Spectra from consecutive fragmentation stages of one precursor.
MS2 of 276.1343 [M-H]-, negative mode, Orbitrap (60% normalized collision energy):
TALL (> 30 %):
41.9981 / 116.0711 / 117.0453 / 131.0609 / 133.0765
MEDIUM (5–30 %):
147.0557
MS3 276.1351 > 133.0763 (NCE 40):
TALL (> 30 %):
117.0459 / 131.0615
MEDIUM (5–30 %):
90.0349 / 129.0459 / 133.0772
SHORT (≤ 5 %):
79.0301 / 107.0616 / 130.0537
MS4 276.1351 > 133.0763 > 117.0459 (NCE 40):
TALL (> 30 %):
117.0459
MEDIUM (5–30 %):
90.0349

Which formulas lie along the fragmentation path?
C14H18N3O3- -(C6H9NO3)-> C8H9N2- -(CH4)-> C7H5N2-
1. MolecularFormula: C14H19N3O3
2. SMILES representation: O=C(O)CCCCNC(=O)C1CCc2ncncc2C1
